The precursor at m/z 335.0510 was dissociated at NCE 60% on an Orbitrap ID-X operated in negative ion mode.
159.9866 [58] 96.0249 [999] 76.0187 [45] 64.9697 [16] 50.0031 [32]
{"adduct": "[M-H]-", "formula": "C15H13FN2O4S", "fragments": "96.0249 C5H3FN-; 76.0187 C5H2N-", "smiles": "O=C(O)C1Cc2ccccc2CN1S(=O)(=O)c1cncc(F)c1"}
